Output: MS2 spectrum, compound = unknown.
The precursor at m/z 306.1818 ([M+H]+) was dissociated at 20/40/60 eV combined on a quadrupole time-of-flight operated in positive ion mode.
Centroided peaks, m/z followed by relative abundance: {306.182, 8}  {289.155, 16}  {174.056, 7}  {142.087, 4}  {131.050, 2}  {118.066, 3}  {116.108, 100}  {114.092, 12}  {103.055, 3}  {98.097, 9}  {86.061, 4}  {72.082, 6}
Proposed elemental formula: C16H23N3O3. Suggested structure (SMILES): CC1CN(C(=O)NCCc2cccc(C(N)=O)c2)CCCO1.
